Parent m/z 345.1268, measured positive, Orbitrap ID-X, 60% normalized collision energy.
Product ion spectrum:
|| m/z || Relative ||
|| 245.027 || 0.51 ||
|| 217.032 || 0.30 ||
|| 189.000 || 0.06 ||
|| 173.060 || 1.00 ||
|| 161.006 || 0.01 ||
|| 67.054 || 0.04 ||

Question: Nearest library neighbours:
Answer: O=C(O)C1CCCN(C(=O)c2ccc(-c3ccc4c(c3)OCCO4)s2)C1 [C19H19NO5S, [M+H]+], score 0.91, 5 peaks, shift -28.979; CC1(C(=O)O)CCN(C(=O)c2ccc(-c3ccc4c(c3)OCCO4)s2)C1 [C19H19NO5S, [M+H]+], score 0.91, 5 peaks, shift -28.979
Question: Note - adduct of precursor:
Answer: [M+H]+
Question: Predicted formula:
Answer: C18H20N2O3S
Question: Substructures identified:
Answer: amide; primary amine; benzene ring; thiophene
Question: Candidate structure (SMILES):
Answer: NC(CNC(=O)c1ccc(-c2ccc3c(c2)OCCO3)s1)C1CC1
